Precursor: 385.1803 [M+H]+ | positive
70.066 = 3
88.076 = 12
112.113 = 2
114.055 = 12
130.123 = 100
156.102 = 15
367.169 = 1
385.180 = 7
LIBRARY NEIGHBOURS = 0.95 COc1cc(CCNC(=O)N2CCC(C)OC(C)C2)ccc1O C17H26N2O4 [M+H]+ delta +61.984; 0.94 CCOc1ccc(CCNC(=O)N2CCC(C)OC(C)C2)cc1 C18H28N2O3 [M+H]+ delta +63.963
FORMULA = C18H28N2O5S
FRAGMENTS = 156.102 C8H14NO2+, 130.123 C7H16NO+, 114.055 C5H8NO2+, 88.076 C4H10NO+
GROUPS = sulfone; methoxy; urea; benzene ring
SMILES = COCCS(=O)(=O)c1ccc(CNC(=O)N2CCC(C)OC(C)C2)cc1
INSTRUMENT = Bruker timsTOF Pro 2
COLLISION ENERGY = 20 eV
CCS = 197.8
